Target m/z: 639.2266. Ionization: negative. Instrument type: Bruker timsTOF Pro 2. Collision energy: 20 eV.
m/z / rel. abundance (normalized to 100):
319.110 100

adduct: [2M-H]-
formula: C16H17FN2O4
fragments: 319.110 C16H16FN2O4-
